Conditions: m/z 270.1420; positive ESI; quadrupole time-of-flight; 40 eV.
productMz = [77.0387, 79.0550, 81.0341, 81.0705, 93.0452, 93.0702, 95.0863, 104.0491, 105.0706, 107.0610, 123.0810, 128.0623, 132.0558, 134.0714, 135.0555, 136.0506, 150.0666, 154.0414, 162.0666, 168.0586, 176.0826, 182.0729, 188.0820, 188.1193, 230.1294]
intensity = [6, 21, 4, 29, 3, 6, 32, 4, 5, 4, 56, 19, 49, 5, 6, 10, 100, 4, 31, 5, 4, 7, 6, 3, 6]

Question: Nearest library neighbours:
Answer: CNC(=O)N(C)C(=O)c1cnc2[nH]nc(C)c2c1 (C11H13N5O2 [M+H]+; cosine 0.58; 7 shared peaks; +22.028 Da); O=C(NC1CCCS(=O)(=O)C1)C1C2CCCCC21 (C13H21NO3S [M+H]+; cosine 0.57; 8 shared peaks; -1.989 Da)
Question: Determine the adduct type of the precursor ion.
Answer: [M+H]+
Question: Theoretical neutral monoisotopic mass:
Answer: 269.1340
Question: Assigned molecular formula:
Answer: C13H17F2N3O
Question: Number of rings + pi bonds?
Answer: 6
Question: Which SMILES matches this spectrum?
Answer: Cc1[nH]nc(C(F)F)c1NC(=O)C1C2CCCCC21
